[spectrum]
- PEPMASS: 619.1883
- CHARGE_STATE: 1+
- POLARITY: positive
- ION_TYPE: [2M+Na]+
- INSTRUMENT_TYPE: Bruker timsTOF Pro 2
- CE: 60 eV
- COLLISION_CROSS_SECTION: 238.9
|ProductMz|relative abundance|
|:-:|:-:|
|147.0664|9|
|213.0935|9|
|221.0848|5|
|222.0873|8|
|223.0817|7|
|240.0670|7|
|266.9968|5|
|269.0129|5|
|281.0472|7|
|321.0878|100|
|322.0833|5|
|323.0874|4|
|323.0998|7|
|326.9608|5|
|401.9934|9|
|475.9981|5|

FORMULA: C13H18N2O4S
SMILES: CCS(=O)(=O)c1ccc(C(=O)NCCNC(C)=O)cc1
